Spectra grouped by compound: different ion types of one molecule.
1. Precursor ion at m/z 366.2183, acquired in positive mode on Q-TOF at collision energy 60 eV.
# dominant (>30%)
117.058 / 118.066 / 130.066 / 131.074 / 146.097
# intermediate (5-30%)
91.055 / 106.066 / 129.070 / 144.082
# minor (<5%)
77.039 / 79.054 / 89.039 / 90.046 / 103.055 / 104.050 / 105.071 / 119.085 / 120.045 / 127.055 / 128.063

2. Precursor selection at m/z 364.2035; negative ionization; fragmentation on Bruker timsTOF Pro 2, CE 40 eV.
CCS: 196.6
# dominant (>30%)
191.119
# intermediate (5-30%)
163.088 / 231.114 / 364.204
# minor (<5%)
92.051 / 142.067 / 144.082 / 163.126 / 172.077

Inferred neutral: 365.2110 from 366.2183 as [M+H]+, 365.2108 from 364.2035 as [M-H]-
- Determine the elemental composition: C22H27N3O2
- Main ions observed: from the [M-H]- precursor, 231.114 C13H15N2O2-; 191.119 C11H15N2O-; 172.077 C11H10NO-; 163.088 C9H11N2O-
- Identify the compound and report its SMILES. CCN(CC)C(=O)c1cccc(NC(=O)CN2c3ccccc3CC2C)c1
